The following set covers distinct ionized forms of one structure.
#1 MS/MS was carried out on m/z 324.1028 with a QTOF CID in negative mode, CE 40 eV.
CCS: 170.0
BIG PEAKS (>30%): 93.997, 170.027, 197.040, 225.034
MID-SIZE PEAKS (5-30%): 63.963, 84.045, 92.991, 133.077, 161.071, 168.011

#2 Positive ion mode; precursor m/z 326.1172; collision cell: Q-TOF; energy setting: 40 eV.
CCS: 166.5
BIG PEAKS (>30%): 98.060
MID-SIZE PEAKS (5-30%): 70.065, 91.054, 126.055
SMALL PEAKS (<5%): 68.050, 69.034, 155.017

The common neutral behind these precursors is 325.1101 from 324.1028 as [M-H]-, 325.1099 from 326.1172 as [M+H]+.
1. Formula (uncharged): C14H19N3O4S
2. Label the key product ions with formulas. from the [M+H]+ precursor, 126.055 C6H8NO2+, 98.060 C5H8NO+, 91.054 C7H7+, 70.065 C4H8N+
3. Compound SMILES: c1(S(=O)(=O)NC)cccc(CNC(=O)CN2CCCC2=O)c1
